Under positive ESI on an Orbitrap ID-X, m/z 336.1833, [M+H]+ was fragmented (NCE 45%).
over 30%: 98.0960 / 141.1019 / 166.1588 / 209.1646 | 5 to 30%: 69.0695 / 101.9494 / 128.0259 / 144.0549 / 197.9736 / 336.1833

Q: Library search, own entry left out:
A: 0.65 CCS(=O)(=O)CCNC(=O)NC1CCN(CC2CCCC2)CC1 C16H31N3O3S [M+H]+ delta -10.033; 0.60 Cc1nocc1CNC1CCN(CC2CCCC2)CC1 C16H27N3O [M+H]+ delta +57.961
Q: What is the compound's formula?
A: C18H26ClN3O
Q: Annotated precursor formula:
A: C18H27ClN3O+
Q: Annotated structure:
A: O=C(NCC1CCN(C2CCCC2)CC1)Nc1ccccc1Cl
Q: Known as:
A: 1-(2-Chlorophenyl)-3-((1-cyclopentylpiperidin-4-yl)methyl)urea
